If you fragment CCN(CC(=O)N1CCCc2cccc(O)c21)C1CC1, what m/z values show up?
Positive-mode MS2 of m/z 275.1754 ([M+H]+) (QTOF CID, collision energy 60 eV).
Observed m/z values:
68.0498 [9] [C4H6N+] / 70.0653 [46] [C4H8N+] / 77.0386 [13] [C6H5+] / 82.0651 [6] [C5H8N+] / 84.0815 [4] [C5H10N+] / 91.0541 [4] [C7H7+] / 98.0972 [100] [C6H12N+] / 103.0544 [13] [C8H7+] / 106.0663 [8] [C7H8N+] / 107.0497 [5] [C7H7O+] / 116.0500 [8] [C8H6N+] / 130.0660 [4] [C9H8N+] / 132.0455 [7] [C8H6NO+] / 133.0524 [10] [C8H7NO+] / 134.0614 [6] [C8H8NO+] / 146.0610 [10] [C9H8NO+]
Collision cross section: 164.0
